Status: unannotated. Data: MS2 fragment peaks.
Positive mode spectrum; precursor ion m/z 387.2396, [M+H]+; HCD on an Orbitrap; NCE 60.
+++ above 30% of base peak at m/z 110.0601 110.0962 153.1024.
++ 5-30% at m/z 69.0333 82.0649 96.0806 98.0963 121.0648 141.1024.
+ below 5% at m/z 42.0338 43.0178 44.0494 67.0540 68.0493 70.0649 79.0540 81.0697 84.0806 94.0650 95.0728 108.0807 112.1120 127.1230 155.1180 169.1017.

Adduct [M+H]+ -> M = 387.2396 - 1.0073 = 386.2323 Da
The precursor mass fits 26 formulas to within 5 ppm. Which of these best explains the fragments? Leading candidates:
C14H30N10OS -0.4 ppm, 100%
C21H30N4O3 +1.4 ppm, 100%
C18H31FN4O4 -1.6 ppm, 100%
C19H35N2O4P -2.9 ppm, 100%
C20H35ClN2O3 -3.4 ppm, 100%
Fragment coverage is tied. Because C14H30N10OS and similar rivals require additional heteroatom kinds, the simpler C21H30N4O3 is chosen (+1.4 ppm; RDBE 9).
Diagnostic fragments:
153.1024 C8H13N2O+, loss of C13H18N2O2
141.1024 C7H13N2O+, loss of C14H18N2O2
121.0648 C8H9O+, loss of C13H22N4O2
110.0962 C7H12N+, loss of C14H19N3O3
110.0601 C6H8NO+, loss of C15H23N3O2
98.0963 C6H12N+, loss of C15H19N3O3
96.0806 C6H10N+, loss of C15H21N3O3
82.0649 C5H8N+, loss of C16H23N3O3
69.0333 C4H5O+, loss of C17H26N4O2
ID: Cc1nc(CN2CCC(CNC(=O)NCc3cccc(CO)c3)CC2)oc1C  FORMULA: C21H30N4O3
